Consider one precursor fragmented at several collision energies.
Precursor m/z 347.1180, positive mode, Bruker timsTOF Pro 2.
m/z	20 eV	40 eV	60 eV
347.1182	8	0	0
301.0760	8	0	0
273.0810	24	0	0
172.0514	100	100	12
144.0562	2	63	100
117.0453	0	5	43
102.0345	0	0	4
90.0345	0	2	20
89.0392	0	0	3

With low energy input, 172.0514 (C9H6N3O+) is the prominent product ion; with high energy input, 144.0562 (C8H6N3+) is.
What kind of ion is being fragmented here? [M+H]+. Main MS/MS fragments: 273.0810 C13H13N4OS+; 172.0514 C9H6N3O+; 144.0562 C8H6N3+; 90.0345 C6H4N+. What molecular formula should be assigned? C16H18N4O3S. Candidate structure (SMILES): CCOC(=O)C1CSCCN1C(=O)c1cccc(-c2ncn[nH]2)c1.
